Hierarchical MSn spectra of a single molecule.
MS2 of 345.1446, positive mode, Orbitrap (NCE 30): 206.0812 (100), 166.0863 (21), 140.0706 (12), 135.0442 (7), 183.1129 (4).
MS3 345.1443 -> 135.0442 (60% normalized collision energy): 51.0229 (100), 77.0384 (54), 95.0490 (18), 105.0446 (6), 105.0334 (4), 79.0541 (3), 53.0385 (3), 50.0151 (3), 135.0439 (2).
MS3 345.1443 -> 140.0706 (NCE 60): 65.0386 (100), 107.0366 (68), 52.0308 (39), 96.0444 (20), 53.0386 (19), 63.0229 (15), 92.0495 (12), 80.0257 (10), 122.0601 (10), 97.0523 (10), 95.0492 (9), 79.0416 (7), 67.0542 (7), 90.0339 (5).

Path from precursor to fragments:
C18H21N2O5+ -(C10H14N2O3)-> C8H7O2+
C18H21N2O5+ -(C11H11NO3)-> C7H10NO2+
{"adduct": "[M+H]+", "formula": "C18H20N2O5", "name": "2-(benzo[d][1,3]dioxol-5-yl)-N-(2-(4-methoxy-6-methyl-2-oxopyridin-1(2H)-yl)ethyl)acetamide", "smiles": "c1(C)cc(OC)cc(=O)n1CCNC(=O)Cc1ccc2c(c1)OCO2"}
